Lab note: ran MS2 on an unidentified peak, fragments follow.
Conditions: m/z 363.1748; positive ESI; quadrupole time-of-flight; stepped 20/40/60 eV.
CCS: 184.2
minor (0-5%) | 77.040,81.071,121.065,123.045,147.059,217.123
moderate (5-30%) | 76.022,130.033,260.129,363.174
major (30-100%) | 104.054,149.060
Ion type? [M+H]+. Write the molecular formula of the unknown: C19H26N2O3S. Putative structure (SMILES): O=C(NCC1(c2ccc3c(c2)OCCO3)CCCC1)N1CCSCC1.
